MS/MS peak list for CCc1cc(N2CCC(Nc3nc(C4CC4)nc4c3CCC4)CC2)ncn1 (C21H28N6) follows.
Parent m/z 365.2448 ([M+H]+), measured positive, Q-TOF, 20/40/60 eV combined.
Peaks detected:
big peaks [30-100%]: 136.0873 [C7H10N3+], 365.2451 [C21H29N6+] | mid-size peaks [5-30%]: 162.1028 [C9H12N3+], 176.1184 [C10H14N3+], 188.1186 [C11H14N3+], 190.1344 [C11H16N3+] | small peaks [0-5%]: 80.0494 [C5H6N+], 107.0606 [C6H7N2+], 109.0763 [C6H9N2+], 159.0921 [C10H11N2+]
CCS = 197.3
